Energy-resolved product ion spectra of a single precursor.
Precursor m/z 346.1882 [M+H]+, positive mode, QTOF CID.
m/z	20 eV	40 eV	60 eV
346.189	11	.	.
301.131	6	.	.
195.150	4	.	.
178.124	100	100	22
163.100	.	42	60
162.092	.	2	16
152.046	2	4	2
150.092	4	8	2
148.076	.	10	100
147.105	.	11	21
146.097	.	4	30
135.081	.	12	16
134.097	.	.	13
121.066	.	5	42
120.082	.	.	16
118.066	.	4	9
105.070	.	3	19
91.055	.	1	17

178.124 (C11H16NO+) rules the low-energy spectrum, and 148.076 (C9H10NO+) rules the high-energy one.
Proposed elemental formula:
C17H23N5O3
Report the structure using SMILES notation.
COc1ccc(C(CN(C)C)NC(=O)Nc2cncnc2OC)cc1
Name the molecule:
3-[2-(dimethylamino)-1-(4-methoxyphenyl)ethyl]-1-(4-methoxypyrimidin-5-yl)urea
